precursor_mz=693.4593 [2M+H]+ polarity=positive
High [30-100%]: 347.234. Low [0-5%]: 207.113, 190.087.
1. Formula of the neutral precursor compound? C20H30N2O3
2. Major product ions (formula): 347.234 C20H31N2O3+
3. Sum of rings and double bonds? 7
4. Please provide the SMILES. CC(C)NC(=O)c1ccc(C(=O)NCC2CCOC2C(C)(C)C)cc1
5. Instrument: Bruker timsTOF Pro 2
6. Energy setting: 20 eV
7. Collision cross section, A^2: 271.1
